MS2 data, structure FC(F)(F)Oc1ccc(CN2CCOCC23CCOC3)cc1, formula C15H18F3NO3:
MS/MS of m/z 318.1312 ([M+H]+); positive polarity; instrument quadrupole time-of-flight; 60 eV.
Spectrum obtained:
mz = np.array([68.9950, 78.0468, 83.0295, 89.0389, 109.0456, 127.0367, 175.0374])
relInt = np.array([56, 2, 18, 2, 93, 6, 100])
